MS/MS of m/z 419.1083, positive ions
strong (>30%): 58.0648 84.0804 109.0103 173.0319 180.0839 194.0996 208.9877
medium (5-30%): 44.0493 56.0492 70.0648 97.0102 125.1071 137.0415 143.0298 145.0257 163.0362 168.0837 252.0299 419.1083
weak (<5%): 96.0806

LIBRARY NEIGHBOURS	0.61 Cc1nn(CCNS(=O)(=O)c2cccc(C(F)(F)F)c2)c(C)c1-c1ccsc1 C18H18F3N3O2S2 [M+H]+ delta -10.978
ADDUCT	[M+H]+
CANDIDATE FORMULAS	C24H14N6S (+2.3 ppm), C18H21F3N2O2S2 (+3.3 ppm), C22H17F3O5 (-4.3 ppm); 132 CHNOPSFCl formulas within 5 ppm
FORMULA	C18H21F3N2O2S2
SMILES	O=S(=O)(NCCN1CCC(c2cccs2)CC1)c1ccc(C(F)(F)F)cc1
INSTRUMENT	Orbitrap ID-X
COLLISION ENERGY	NCE 60
